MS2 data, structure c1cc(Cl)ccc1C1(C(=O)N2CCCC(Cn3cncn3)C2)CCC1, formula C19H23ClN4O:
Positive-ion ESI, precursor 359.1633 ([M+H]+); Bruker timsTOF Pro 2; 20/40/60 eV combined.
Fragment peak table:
# M/Z | RelativeIntensity | Ion
165.0470 | 100 | C10H10Cl+
359.1636 | 68 | C19H24ClN4O+
137.0161 | 58 | C8H6Cl+
130.0783 | 30 | C10H10+
129.0706 | 19 | C10H9+
125.0160 | 18 | C7H6Cl+
290.1309 | 10 | C17H21ClNO+
102.0471 | 6 | C8H6+
